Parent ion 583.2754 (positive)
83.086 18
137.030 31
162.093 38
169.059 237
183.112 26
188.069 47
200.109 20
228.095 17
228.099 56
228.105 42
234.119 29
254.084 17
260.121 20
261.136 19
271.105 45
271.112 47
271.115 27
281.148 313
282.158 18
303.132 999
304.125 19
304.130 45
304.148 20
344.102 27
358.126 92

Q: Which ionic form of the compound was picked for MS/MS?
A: [2M+Na]+
Q: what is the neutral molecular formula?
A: C14H20N2O4
Q: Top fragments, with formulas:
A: 303.132 C14H20N2NaO4+, 271.105 C13H16N2NaO3+
Q: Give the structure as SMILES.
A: c1c(COC(=O)C2(C)CCCC2)n(C)c(=O)n(C)c1=O
Q: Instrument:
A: Bruker timsTOF Pro 2
Q: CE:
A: 40 eV
Q: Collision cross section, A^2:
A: 242.7
